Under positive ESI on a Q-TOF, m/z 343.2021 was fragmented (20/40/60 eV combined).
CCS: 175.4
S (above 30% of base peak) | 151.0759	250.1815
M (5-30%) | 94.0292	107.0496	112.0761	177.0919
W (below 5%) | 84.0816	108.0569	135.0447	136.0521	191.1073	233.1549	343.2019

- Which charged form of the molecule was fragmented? [M+H]+
- Deduce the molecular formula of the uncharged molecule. C20H26N2O3
- Known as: 2-[2-(3,4-dimethoxyphenyl)ethyl]-1-(1H-pyrrole-2-carbonyl)piperidine
- Suggested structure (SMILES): COc1ccc(CCC2CCCCN2C(=O)c2ccc[nH]2)cc1OC
